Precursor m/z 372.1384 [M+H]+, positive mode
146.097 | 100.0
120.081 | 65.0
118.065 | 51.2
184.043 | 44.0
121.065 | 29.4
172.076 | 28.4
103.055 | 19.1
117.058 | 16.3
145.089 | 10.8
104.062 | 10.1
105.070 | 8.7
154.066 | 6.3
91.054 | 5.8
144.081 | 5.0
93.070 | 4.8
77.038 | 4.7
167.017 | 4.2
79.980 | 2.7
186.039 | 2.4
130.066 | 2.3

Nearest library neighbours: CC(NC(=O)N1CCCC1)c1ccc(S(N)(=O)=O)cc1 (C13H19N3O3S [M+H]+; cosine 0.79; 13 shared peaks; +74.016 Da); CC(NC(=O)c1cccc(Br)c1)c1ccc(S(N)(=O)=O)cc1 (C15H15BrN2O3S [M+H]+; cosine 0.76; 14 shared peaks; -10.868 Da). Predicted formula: C19H21N3O3S. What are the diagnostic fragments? 91.054 = benzyl/tropylium. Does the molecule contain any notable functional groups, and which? amide, sulfonamide, benzene ring, indole. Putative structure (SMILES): O=S(N)(=O)c1ccc(C(C)NC(=O)c2cc3ccccc3n2CC)cc1. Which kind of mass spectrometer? Bruker timsTOF Pro 2. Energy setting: 40 eV. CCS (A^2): 194.5.
